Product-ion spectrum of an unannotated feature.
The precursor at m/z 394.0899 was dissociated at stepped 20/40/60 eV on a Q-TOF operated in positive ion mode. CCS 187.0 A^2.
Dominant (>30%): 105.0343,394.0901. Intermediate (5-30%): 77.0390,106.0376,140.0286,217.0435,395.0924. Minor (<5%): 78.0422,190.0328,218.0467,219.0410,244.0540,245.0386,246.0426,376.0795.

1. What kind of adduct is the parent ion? [M+H]+
2. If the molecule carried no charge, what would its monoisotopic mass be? 393.0817
3. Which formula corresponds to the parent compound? C17H19N3O4S2
4. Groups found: amide, benzene ring, thiazole
5. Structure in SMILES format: CC1(NC(=O)Cc2csc(NC(=O)c3ccccc3)n2)CCS(=O)(=O)C1
